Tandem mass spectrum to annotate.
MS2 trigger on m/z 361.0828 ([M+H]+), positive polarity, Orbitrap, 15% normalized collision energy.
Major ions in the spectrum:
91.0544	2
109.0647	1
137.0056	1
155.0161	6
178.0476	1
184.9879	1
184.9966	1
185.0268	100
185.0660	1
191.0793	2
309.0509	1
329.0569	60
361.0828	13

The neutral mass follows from [M+H]+ as 361.0828 - 1.0073 = 360.0755 Da.
Elemental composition C15H15F3N2O3S (-0.1 ppm, RDBE 8), picked from 74 formulas within 5 ppm.
Explaining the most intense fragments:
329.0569 C14H12F3N2O2S+, loss of methanol (CH4O)
185.0268 C8H9O3S+, loss of C7H7F3N2
155.0161 C7H7O2S+, loss of C8H9F3N2O
Best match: C(OC)c1ccccc1S(=O)(=O)NCc1cccc(C(F)(F)F)n1 [C15H15F3N2O3S]
